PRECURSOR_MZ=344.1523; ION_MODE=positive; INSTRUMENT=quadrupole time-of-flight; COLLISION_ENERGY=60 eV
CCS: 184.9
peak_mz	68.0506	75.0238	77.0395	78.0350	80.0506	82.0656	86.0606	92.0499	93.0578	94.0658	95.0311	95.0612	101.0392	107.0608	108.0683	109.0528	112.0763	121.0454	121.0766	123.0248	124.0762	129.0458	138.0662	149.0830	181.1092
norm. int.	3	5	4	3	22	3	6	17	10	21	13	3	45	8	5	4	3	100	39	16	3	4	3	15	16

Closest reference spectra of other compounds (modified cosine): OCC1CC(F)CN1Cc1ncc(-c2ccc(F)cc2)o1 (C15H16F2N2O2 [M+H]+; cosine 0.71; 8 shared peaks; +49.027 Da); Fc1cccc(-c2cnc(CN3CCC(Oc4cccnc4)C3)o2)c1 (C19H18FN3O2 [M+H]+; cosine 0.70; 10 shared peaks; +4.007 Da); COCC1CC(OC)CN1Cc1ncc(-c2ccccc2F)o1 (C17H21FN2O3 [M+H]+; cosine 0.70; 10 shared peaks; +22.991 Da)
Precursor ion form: [M+H]+
Neutral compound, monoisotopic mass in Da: 343.1445
Possible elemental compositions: C18H22N3O2P (+0.2 ppm), C17H18FN5O2 (+1.7 ppm), C17H21N5OS (-4.8 ppm), C19H21NO5 (+8.9 ppm); 49 CHNOPSFCl formulas within 10 ppm
Q: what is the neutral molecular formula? C17H18FN5O2
Best-matching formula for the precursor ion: C17H19FN5O2+
Fragment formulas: 107.0608 C6H7N2+; 95.0311 C6H4F+; 92.0499 C6H6N+
Name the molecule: 4-[(3S,4S)-1-{[5-(3-fluorophenyl)-1,3-oxazol-2-yl]methyl}-4-methoxypyrrolidin-3-yl]-1H-1,2,3-triazole
Top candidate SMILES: COC1CN(Cc2ncc(-c3cccc(F)c3)o2)CC1c1c[nH]nn1
